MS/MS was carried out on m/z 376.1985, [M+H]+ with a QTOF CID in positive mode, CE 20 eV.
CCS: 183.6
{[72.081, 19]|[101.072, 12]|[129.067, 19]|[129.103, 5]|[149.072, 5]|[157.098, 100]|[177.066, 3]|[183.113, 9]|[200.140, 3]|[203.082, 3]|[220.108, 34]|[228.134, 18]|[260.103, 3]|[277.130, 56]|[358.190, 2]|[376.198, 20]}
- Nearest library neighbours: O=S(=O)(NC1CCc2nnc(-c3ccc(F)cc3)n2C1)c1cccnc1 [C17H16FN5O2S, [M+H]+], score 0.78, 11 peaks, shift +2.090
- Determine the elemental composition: C18H25N5O4
- Which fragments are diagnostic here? 72.081 = valine immonium
- Which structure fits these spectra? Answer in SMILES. COc1ccccc1-c1noc(C(C)NC(=O)CNC(=O)C(N)C(C)C)n1
